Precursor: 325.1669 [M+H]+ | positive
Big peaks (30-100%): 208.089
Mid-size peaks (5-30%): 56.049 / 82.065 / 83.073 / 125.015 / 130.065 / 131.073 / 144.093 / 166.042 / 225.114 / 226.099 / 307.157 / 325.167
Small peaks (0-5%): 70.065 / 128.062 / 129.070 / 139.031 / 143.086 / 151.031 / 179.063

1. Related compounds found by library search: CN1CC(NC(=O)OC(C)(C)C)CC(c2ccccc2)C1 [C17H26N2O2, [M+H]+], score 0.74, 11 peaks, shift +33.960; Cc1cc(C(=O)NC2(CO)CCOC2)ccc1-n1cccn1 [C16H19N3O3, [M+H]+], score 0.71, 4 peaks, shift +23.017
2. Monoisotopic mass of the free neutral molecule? 324.1605
3. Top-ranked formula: C17H25ClN2O2
4. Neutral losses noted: H2O (water) to 307.157
5. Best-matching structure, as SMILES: CC(C)CNC(=O)N1CCC(C(O)c2ccc(Cl)cc2)CC1
6. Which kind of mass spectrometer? Orbitrap ID-X
7. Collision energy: NCE 15/20/45/60 merged
